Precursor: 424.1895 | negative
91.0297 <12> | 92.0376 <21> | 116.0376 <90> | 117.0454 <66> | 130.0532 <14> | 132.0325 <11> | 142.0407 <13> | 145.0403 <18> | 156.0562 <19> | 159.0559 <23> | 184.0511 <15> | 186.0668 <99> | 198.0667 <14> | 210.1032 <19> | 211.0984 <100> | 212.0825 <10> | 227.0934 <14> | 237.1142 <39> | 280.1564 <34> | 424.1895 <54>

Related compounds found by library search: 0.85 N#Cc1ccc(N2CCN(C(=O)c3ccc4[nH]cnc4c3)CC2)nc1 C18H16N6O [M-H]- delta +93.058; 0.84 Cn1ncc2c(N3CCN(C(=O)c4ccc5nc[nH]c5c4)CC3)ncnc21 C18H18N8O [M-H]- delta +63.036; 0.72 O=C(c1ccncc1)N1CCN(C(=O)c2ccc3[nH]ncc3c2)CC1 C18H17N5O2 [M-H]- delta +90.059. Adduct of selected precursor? [M-H]-. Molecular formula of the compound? C24H23N7O. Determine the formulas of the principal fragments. 211.0984 C12H11N4-; 186.0668 C10H8N3O-; 116.0376 C7H4N2-. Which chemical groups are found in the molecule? amide, benzene ring, pyridine, piperazine, imidazole, pyrimidine. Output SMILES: C1CN(c2nc(-c3ccccn3)nc3c2CCC3)CCN1C(=O)c1ccc2nc[nH]c2c1. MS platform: Orbitrap ID-X. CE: NCE 60%.
